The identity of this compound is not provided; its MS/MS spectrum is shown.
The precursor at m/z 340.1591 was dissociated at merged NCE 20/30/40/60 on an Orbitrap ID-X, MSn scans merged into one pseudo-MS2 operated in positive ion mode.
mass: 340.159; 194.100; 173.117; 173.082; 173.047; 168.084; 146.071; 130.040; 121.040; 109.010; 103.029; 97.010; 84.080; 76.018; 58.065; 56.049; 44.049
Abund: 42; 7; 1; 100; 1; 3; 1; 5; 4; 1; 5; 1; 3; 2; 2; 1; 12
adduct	[M+H]+
formula	C18H21N5S
smiles	c1csc(C2CCN(CCNc3ncnc4cnccc34)CC2)c1
